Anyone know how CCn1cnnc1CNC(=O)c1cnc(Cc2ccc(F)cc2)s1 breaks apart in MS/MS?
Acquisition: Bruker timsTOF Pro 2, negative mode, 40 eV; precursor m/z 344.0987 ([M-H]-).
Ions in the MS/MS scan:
intense, > 30 %: m/z 192.0278
moderate, 5–30 %: m/z 69.0452 96.0584 192.0337
Collision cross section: 186.5
